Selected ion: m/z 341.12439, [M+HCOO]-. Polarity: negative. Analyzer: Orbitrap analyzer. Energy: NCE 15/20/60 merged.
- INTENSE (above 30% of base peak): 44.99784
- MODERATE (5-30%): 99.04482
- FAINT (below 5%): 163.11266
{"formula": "C15H20O6", "precursor_ion": "C16H21O8-", "class": "Pyranones and derivatives", "groups": "ester, lactone, alcohol", "smiles": "CC=C(C)C(=O)OC1C=CC(=O)OC1C=CC(O)C(C)O", "name": "Phomopsolide B"}
